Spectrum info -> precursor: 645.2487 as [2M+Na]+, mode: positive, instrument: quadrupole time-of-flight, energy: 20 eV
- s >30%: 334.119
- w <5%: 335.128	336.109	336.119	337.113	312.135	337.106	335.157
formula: C14H21N3O3S
precursor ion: C28H42N6NaO6S2+
fragments: 334.119 C14H21N3NaO3S+
rdbe: 6
